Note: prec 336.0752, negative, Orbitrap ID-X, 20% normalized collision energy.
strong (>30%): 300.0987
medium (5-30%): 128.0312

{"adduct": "[M+Cl]-", "formula": "C13H17F2N3OS", "groups": "tertiary amine; aniline nitrogen; benzene ring; morpholine; aryl fluoride", "smiles": "C1CN(CCNC(=S)Nc2cc(F)cc(F)c2)CCO1"}
